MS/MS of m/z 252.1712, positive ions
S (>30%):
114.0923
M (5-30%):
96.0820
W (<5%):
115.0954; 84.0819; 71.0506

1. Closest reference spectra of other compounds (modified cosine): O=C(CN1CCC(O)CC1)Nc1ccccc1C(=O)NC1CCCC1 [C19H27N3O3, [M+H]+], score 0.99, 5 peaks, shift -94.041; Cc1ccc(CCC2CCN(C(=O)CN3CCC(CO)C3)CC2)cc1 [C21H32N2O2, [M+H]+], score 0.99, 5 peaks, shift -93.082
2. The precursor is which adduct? [M+H]+
3. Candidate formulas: C13H21N3O2 (+2.2 ppm), C10H22FN3O3 (-2.4 ppm), C12H26ClNO2 (-5.1 ppm); 5 CHNOPSFCl formulas within 10 ppm
4. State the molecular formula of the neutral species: C13H21N3O2
5. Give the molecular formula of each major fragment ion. 114.0923 C6H12NO+, 96.0820 C6H10N+
6. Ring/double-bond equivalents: 5
7. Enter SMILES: OCC1CCN(Cc2nc(C3CCCC3)no2)C1
8. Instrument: Bruker timsTOF Pro 2
9. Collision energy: 40 eV
10. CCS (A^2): 164.2
